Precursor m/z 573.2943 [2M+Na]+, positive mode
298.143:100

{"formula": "C16H21NO3", "instrument": "Bruker timsTOF Pro 2", "collision_energy": "60 eV", "ccs": "239.4"}
